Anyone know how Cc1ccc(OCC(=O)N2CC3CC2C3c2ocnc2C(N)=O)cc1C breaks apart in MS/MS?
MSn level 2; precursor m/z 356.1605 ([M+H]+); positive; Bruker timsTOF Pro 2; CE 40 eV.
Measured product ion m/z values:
strong (>30%): 80.0504 105.0708 134.0247 135.0815 151.0513
medium (5-30%): 104.0507 107.0864 108.0452 133.0771 161.0716 189.0670 206.0927
Ion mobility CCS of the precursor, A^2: 183.1
